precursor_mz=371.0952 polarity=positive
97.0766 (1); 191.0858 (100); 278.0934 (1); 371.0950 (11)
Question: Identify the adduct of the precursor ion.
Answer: [M+H]+
Question: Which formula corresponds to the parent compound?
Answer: C15H19ClN4O3S
Question: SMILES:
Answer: c1ccc(Cl)cc1-c1nc(CN2CCN(S(=O)(=O)CC)CC2)no1
Question: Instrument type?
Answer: Bruker timsTOF Pro 2
Question: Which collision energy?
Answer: 20 eV
Question: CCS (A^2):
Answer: 189.6
